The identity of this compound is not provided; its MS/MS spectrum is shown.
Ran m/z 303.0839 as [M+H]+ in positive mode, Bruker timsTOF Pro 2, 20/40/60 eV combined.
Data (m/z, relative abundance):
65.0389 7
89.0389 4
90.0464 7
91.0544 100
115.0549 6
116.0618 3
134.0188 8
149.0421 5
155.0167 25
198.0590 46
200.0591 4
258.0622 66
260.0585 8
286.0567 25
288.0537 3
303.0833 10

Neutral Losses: H3N (ammonia) to 286.0567; CH3NO (formamide (or NH3 + CO)) to 258.0622
Diagnostic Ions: 91.0544 = benzyl/tropylium
Formula: C12H18N2O3S2
Rdbe: 5
Smiles: CC(SCc1cccc(S(=O)(=O)N(C)C)c1)C(N)=O
